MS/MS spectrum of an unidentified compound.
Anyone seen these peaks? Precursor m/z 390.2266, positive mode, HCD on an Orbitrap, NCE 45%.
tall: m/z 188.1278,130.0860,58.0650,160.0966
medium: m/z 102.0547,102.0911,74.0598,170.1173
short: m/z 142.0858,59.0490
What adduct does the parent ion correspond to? [M]+
What's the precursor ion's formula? C22H32NO5+
Which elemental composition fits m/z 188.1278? C9H18NO3+
Product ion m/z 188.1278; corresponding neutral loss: C13H14O2
From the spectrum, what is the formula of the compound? C22H32NO5+
Q: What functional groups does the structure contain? ester; alcohol; quaternary ammonium; benzene ring; pyrrolidine
Propose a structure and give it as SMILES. CCOC(=O)C[N+]1(C)CCC(OC(=O)C(O)(c2ccccc2)C2CCCC2)C1
Putative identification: Sofpironium
